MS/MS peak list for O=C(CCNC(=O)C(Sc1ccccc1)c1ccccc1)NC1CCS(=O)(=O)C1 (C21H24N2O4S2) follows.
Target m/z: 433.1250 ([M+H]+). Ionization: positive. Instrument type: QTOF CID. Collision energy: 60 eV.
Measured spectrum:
MAJOR [30-100%]: 91.0550 [C7H7+],118.0415 [C8H6O+],118.0657 [C8H8N+],197.0427 [C13H9S+],199.0592 [C13H11S+]
MODERATE [5-30%]: 90.0484,106.0669,119.0165 [C4H7O2S+],136.0433 [C4H10NO2S+],146.0622 [C6H12NOS+],147.0631,159.0906 [C10H11N2+],165.0719,166.0783,184.0360
MINOR [0-5%]: 134.0606 [C8H8NO+]
